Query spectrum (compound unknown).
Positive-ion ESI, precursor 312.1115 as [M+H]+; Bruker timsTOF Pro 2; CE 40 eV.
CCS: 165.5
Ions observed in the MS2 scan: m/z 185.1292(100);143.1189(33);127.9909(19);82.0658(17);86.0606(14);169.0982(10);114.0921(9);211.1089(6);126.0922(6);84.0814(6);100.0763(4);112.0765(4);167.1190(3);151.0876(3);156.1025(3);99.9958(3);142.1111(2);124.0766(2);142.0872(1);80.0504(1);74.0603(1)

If [M+H]+ is correct, the neutral compound is 312.1115 - 1.0073 = 311.1042 Da.
Taking C14H18ClN3O3 from the 40 candidates at 10 ppm (+1.8 ppm error, RDBE 7).
Breaking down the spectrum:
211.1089 C10H15N2O3+, loss of C4H4ClN
185.1292 C9H17N2O2+, loss of C5H2ClNO
169.0982 C8H13N2O2+, loss of C6H6ClNO
143.1189 C7H15N2O+, loss of C7H4ClNO2
127.9909 C5H3ClNO+, loss of C9H16N2O2
126.0922 C7H12NO+, loss of C7H7ClN2O2
114.0921 C6H12NO+, loss of C8H7ClN2O2
86.0606 C4H8NO+, loss of C10H11ClN2O2
82.0658 C5H8N+, loss of C9H11ClN2O3
The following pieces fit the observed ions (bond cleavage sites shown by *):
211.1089 *C(=O)N1CCC2OCCN(C(C)=O)C2C1
185.1292 *N1CCC2OCCN(C(C)=O)C2C1
143.1189 *N1CCC2OCCN(*)C2C1
127.9909 *C(=O)c1cc(Cl)c[nH]1
Verdict: 1-[6-(4-chloro-1H-pyrrole-2-carbonyl)-octahydro-2H-pyrido[4,3-b][1,4]oxazin-4-yl]ethan-1-one, formula C14H18ClN3O3, SMILES CC(=O)N1CCOC2CCN(C(=O)c3cc(Cl)c[nH]3)CC21.
